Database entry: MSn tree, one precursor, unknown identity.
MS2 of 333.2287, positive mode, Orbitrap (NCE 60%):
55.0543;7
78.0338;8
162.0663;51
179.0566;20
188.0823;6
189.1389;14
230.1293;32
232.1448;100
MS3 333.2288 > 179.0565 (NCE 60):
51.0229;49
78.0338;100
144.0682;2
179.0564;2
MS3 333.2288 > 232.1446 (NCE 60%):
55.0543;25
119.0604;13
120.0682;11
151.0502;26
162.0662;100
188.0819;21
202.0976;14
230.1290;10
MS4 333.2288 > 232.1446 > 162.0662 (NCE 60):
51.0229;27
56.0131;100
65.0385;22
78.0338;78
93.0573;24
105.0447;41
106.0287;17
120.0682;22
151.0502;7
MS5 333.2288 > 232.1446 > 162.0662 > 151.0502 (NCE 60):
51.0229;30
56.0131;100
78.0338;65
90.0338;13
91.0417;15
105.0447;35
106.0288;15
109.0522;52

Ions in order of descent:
C18H29N4O2+ -(C5H11NO)-> C13H18N3O+ -(C5H10)-> C8H8N3O+
Adduct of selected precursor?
[M+H]+
Which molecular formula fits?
C18H28N4O2
What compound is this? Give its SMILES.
CC1CCN(c2ccc(CNC(=O)N3CCC(O)CC3)cn2)CC1
